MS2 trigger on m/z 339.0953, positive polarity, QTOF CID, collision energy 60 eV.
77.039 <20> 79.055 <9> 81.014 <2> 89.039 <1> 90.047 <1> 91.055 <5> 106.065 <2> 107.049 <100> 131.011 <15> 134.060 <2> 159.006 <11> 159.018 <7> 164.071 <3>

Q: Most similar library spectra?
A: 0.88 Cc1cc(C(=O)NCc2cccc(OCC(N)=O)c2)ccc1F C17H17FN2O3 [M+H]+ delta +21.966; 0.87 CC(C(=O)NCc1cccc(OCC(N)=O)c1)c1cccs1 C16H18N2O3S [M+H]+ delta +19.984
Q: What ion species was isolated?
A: [M+H]+
Q: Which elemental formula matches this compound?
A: C16H13F3N2O3
Q: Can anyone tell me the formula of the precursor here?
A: C16H14F3N2O3+
Q: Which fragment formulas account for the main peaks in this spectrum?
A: 159.006 C7H2F3O+; 131.011 C6H2F3+; 107.049 C7H7O+; 91.055 C7H7+; 79.055 C6H7+; 77.039 C6H5+
Q: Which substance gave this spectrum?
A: N-{[3-(carbamoylmethoxy)phenyl]methyl}-3,4,5-trifluorobenzamide
Q: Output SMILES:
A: c1c(C(=O)NCc2cccc(OCC(N)=O)c2)cc(F)c(F)c1F
